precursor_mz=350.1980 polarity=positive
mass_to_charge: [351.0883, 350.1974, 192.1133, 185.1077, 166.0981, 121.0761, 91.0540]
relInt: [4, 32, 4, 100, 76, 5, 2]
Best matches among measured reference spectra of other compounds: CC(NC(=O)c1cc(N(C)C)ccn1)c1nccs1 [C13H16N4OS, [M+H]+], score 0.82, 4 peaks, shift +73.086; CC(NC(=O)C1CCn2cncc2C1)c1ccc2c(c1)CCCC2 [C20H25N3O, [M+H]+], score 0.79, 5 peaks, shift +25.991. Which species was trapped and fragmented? [M+H]+. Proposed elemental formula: C20H23N5O. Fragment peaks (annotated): 192.1133 C10H14N3O+; 185.1077 C12H13N2+; 166.0981 C8H12N3O+; 121.0761 C7H9N2+. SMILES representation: CC(NC(=O)N(C)Cc1ccncc1)c1cnn(Cc2ccccc2)c1. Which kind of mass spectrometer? Bruker timsTOF Pro 2. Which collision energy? 20 eV. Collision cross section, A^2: 174.7.
